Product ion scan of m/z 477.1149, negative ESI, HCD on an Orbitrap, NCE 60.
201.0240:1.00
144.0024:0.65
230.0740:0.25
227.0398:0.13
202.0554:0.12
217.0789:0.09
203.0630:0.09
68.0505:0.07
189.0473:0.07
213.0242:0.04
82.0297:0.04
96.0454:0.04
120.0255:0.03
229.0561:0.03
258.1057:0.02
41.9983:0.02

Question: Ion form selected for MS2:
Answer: [M+HCOO]-
Question: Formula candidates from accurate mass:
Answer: C14H18F6N6OS (0.0 ppm), C21H19ClF2N4O2 (+0.5 ppm), C15H20F4N2O8 (+2.6 ppm), C12H25Cl2F3N4O5 (+3.0 ppm); 139 CHNOPSFCl formulas within 5 ppm
Question: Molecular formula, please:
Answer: C21H19ClF2N4O2
Question: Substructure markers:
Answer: 41.9983 = cyanate
Question: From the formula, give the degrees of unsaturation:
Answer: 13
Question: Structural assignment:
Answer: c1(NC(=O)CN2CCC3(CC2)N=C(c2cccc(F)c2)C(=O)N3)ccc(F)c(Cl)c1
